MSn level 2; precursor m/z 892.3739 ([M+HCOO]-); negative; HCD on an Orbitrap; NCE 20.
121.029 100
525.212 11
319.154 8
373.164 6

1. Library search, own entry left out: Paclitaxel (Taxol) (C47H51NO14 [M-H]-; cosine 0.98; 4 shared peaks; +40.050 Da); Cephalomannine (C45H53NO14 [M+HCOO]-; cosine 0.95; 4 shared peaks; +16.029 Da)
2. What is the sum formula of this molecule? C46H57NO14
3. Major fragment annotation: 525.212 C29H33O9-, 319.154 C18H23O5-, 121.029 C7H5O2-
4. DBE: 19
5. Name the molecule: Taxol C
6. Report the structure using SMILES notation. C(CC)CCC(=O)NC(c1ccccc1)C(O)C(=O)OC1CC2(O)C(OC(=O)c3ccccc3)C3C4(OC(C)=O)COC4CC(O)C3(C)C(=O)C(OC(C)=O)C(=C1C)C2(C)C
7. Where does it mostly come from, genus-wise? Taxus
